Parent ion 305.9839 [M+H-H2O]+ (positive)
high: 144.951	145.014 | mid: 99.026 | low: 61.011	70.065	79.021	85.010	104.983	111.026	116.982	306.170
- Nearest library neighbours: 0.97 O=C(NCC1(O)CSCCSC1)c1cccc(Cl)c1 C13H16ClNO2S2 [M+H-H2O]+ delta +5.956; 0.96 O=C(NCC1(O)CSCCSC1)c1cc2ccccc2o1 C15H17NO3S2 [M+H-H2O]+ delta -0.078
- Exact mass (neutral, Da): 322.9875
- What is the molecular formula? C11H14ClNO2S3
- Unsaturation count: 5
- Compound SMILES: O=C(NCC1(O)CSCCSC1)c1ccc(Cl)s1
- Name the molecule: 5-Chloro-N-[(6-hydroxy-1,4-dithiepan-6-yl)methyl]thiophene-2-carboxamide
- Instrument: Orbitrap ID-X
- Energy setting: NCE 30%
